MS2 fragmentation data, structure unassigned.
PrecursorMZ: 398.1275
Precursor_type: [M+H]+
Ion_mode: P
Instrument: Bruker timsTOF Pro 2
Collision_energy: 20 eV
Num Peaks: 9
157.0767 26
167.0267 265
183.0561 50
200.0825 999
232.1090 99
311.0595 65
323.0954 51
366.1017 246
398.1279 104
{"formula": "C21H20ClN3O3", "smiles": "c1(-n2ncc(C(=O)NC3CCOc4c(Cl)cccc43)c2COC)ccccc1", "name": "N-(8-chloro-3,4-dihydro-2H-1-benzopyran-4-yl)-5-(methoxymethyl)-1-phenyl-1H-pyrazole-4-carboxamide"}
